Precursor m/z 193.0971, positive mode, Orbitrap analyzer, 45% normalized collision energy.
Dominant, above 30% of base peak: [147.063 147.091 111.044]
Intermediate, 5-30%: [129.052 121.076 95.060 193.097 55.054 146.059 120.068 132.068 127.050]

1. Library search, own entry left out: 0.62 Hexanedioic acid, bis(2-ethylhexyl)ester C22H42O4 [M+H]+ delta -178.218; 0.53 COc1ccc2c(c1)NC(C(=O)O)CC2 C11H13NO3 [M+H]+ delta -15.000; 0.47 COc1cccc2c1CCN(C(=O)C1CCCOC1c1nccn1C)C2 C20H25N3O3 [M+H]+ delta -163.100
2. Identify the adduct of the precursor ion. [M+H-H2O]+
3. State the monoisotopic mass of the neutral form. 210.1004
4. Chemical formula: C10H14N2O3
5. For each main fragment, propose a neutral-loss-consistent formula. 147.091 C9H11N2+; 146.059 C9H8NO+; 132.068 C8H8N2+; 121.076 C7H9N2+; 120.068 C7H8N2+; 111.044 C6H7O2+; 95.060 C5H7N2+; 55.054 C4H7+
6. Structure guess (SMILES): Cn1ccnc1C1OCCCC1C(=O)O
